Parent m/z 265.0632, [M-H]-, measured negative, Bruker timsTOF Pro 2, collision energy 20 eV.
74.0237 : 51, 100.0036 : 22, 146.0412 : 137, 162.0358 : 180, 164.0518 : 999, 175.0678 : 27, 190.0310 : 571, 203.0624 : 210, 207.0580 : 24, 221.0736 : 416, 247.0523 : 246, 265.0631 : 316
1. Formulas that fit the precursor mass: C12H11FN2O4 (+0.7 ppm), C10H13F3N2OS (+1.5 ppm), C8H15F4O3P (+3.7 ppm), C10H19ClN2S2 (+10.0 ppm); 33 CHNOPSFCl formulas within 10 ppm
2. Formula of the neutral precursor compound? C12H11FN2O4
3. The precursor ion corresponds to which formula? C12H10FN2O4-
4. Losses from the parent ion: H2O (water) to 247.0523, CO2 (carbon dioxide) to 221.0736, C2H5NO2 (glycine) to 190.0310
5. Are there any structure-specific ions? 74.0237 = glycinate
6. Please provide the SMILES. O=C(O)CNC(=O)C1CC(=O)Nc2cc(F)ccc21
